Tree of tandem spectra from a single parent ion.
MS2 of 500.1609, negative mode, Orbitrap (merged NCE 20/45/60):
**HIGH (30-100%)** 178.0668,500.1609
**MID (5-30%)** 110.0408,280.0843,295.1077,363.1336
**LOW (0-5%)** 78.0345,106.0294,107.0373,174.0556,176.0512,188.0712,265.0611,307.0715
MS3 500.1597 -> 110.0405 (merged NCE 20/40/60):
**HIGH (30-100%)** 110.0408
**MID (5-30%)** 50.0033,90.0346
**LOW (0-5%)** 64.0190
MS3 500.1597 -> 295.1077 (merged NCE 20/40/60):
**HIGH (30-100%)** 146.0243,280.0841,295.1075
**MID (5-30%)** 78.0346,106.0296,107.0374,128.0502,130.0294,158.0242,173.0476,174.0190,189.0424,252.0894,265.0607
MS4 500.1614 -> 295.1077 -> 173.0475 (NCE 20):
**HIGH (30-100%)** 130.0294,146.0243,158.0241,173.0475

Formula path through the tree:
C28H23FN3O5- -(C22H18N2O5)-> C6H5FN-
C28H23FN3O5- -(C11H8FNO2)-> C17H15N2O3- -(C7H8NO)-> C10H7NO2-
Adduct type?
[M-H]-
Molecular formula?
C28H24FN3O5
Assign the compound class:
Ethers
Which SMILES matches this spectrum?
COc1cc2nccc(Oc3ccc(NC(=O)C4(C(=O)Nc5ccc(F)cc5)CC4)cc3)c2cc1OC
Common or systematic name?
Cabozantinib
